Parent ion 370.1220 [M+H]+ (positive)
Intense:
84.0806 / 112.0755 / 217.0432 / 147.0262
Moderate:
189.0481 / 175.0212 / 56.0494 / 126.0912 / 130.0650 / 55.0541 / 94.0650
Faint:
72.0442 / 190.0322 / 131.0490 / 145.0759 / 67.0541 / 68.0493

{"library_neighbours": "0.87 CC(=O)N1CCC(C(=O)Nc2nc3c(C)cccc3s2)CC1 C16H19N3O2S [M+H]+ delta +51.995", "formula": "C19H19N3O3S", "fragments": "217.0432 C11H9N2OS+; 112.0755 C6H10NO+; 84.0806 C5H10N+", "smiles": "CC(=O)N1CCC(C(=O)Nc2nc(-c3cc4ccccc4o3)cs2)CC1", "instrument": "Orbitrap ID-X", "collision_energy": "60% (normalized)"}
